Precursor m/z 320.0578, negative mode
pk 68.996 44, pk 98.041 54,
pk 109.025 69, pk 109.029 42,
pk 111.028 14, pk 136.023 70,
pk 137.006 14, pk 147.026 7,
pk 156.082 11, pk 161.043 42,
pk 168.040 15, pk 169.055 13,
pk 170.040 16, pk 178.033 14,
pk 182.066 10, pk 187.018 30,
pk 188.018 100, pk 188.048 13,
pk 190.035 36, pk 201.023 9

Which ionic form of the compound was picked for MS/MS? [M-H]-
What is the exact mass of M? 321.0646
Suggest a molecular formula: C13H14F3NO3S
Formula, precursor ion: C13H13F3NO3S-
Fragmentation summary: 188.018 C10H6NOS-, 178.033 C6H6F2NO3-, 168.040 C6H7F3O2-, 147.026 C6H5F2O2-, 137.006 C7H5OS-, 109.025 C4H4F3-, 68.996 CF3-
Predicted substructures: carboxylic acid, amide, pyrrolidine, thiophene, trifluoromethyl
SMILES: Cc1scc(C(=O)N2CCC(C(=O)O)(C(F)(F)F)C2)c1C
MS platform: Bruker timsTOF Pro 2
Energy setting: 60 eV
CCS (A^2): 185.6
